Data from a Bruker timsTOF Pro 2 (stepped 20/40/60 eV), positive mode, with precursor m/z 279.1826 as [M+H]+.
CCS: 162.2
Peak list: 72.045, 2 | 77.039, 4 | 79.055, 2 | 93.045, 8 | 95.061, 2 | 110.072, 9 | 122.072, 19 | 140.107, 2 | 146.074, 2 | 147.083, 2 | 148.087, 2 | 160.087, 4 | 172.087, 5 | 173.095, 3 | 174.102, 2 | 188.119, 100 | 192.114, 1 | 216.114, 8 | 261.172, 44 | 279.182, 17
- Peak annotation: 261.172 C14H21N4O+, 188.119 C11H14N3+, 122.072 C6H8N3+
- Formula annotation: C14H22N4O2
- Which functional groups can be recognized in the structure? amide, alcohol, aniline nitrogen, piperidine, pyrimidine
- Output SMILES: Cc1cnc(N2CCCC(O)(CC(=O)N(C)C)C2)nc1
- Chemical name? 2-[3-hydroxy-1-(5-methylpyrimidin-2-yl)piperidin-3-yl]-N,N-dimethylacetamide
